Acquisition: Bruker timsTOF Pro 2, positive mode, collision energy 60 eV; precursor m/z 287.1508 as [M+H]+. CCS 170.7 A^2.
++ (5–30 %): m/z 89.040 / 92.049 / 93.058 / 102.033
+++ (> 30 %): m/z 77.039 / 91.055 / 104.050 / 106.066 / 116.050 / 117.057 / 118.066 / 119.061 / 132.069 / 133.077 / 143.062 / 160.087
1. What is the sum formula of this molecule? C15H18N4O2
2. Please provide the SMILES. CCCC(=O)NCC(=O)Nc1ccn(-c2ccccc2)n1
